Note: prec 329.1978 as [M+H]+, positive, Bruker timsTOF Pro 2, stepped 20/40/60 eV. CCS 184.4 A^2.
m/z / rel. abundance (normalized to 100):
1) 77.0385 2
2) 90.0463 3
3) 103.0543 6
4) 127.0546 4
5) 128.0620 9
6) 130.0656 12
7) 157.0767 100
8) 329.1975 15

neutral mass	328.1899
fragments	157.0767 C10H9N2+; 130.0656 C9H8N+; 128.0620 C10H8+; 127.0546 C10H7+; 103.0543 C8H7+
formula	C18H24N4O2
name	2-methoxy-N-(1-{[4-(1H-pyrazol-1-yl)phenyl]methyl}piperidin-4-yl)acetamide
smiles	COCC(=O)NC1CCN(Cc2ccc(-n3cccn3)cc2)CC1
